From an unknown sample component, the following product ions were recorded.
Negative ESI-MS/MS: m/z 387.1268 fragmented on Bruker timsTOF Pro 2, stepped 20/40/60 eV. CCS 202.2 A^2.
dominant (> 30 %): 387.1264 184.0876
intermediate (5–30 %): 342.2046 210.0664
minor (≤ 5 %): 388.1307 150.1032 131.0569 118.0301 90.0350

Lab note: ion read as [M-H]-, so M = 387.1268 + 1.0073 = 388.1341 Da.
10 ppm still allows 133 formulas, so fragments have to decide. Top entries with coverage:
C17H20F4N4S -1.0 ppm, 93%
C22H17FN4O2 +1.3 ppm, 93%
C19H18F2N4O3 -1.6 ppm, 93%
C12H15F3N10O2 +2.4 ppm, 93%
C14H24N6O3S2 -2.7 ppm, 93%
Same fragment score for C22H17FN4O2 and C17H20F4N4S; reported formula C22H17FN4O2 (error +1.3 ppm, RDBE 16).
Identify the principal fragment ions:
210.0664 C12H8N3O-, loss of C10H8FNO
184.0876 C11H10N3-, loss of C11H6FNO2
Fragment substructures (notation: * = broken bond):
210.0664 *C(=O)Nc1ccccc1Nc1ccncc1
184.0876 *Nc1ccccc1Nc1ccncc1
Conclusion: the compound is c1(Nc2ccncc2)ccccc1NC(=O)Cc1coc(-c2ccc(F)cc2)n1, formula C22H17FN4O2.
